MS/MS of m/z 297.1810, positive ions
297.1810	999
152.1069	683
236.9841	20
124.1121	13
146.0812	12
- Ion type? [M+H]+
- Formulas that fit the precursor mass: C15H24N2O4 (+0.4 ppm), C13H26F2N2OS (+1.1 ppm), C8H24N8O2S (-1.9 ppm), C10H25ClN6O2 (+3.3 ppm), C16H20N6 (-4.1 ppm); 10 CHNOPSFCl formulas within 5 ppm
- Give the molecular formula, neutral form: C15H24N2O4
- Note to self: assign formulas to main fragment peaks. 152.1069 C9H14NO+
- If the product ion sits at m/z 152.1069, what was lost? C6H11NO3
- Structure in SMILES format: COC(=O)C1CC(O)CN1C(=O)C1CCN(C2CC2)CC1
- Which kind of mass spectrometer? Orbitrap ID-X
- Collision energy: NCE 20%
